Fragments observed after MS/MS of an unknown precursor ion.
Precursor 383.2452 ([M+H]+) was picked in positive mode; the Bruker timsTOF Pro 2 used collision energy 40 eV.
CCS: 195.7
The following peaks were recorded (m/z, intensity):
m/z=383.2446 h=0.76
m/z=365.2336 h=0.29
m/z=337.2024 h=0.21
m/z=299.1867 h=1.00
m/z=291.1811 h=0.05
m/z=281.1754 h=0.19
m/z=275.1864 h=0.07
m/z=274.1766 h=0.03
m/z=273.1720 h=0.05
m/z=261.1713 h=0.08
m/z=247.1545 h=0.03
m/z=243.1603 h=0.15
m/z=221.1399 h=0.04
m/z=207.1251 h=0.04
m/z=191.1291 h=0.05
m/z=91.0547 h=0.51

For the [M+H]+ case the neutral comes to 383.2452 - 1.0073 = 382.2379 Da.
Candidates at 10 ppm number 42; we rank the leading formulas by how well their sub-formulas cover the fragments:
C22H30N4O2 +2.7 ppm, 100%
C21H34O6 +6.2 ppm, 100%
C15H27FN10O +6.8 ppm, 100%
C20H35N2O3P -1.6 ppm, 99%
Fragment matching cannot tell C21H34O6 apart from C22H30N4O2; the correct formula is C22H30N4O2 (+2.7 ppm, RDBE 10).
Fragment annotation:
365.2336 C22H29N4O+, loss of water (H2O)
337.2024 C20H25N4O+, loss of C2H6O
299.1867 C17H23N4O+, loss of C5H8O
281.1754 C17H21N4+, loss of C5H10O2
275.1864 C15H23N4O+, loss of C7H8O
261.1713 C14H21N4O+, loss of C8H10O
243.1603 C14H19N4+, loss of C8H12O2
191.1291 C10H15N4+, loss of C12H16O2
91.0547 C7H7+, loss of C15H24N4O2; benzyl/tropylium
Suggested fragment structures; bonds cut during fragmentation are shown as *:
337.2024 *CCCCN(*)c1cc(N(Cc2ccccc2)CC2(CO)CC2)ncn1
299.1867 *N(Cc1ccccc1)c1cc(N2CCCCC2CO)ncn1
91.0547 *Cc1ccccc1
We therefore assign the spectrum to OCC1CCCCN1c1cc(N(Cc2ccccc2)CC2(CO)CC2)ncn1, a compound of formula C22H30N4O2.
